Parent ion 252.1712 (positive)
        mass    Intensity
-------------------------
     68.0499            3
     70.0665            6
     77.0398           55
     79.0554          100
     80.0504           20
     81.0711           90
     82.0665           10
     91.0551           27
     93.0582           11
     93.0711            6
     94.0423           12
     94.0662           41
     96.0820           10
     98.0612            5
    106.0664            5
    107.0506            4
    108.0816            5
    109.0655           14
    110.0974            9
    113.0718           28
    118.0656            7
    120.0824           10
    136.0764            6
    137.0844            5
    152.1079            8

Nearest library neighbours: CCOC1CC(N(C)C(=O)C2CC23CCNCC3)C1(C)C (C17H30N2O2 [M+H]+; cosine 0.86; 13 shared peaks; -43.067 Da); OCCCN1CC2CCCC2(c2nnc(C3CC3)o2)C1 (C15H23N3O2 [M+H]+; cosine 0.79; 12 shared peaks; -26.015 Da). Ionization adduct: [M+H]+. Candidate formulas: C13H21N3O2 (+2.2 ppm), C11H26NO3P (-4.4 ppm), C12H26ClNO2 (-5.1 ppm), C8H22ClN7 (+5.6 ppm); 5 CHNOPSFCl formulas within 10 ppm. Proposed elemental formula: C13H21N3O2. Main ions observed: 113.0718 C5H9N2O+, 94.0662 C6H8N+, 81.0711 C6H9+, 79.0554 C6H7+, 77.0398 C6H5+. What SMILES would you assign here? C1(C)C(=O)NCCN1C(=O)C1CC12CCNCC2. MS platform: Bruker timsTOF Pro 2. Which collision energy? 60 eV. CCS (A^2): 161.0.
